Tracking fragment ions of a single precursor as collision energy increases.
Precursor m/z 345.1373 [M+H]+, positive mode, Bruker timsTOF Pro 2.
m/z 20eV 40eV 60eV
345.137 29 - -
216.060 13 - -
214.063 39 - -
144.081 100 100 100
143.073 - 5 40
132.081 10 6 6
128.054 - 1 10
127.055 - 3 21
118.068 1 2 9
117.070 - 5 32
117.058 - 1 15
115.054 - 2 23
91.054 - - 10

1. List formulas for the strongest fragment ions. 214.063 C10H13ClNO2+; 144.081 C10H10N+; 143.073 C10H9N+; 127.055 C10H7+; 117.070 C9H9+; 117.058 C8H7N+; 115.054 C9H7+; 91.054 C7H7+
2. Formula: C19H21ClN2O2
3. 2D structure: OC(CNCCc1c[nH]c2ccccc12)COc1ccc(Cl)cc1
4. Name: 1-(4-chlorophenoxy)-3-{[2-(1H-indol-3-yl)ethyl]amino}propan-2-ol
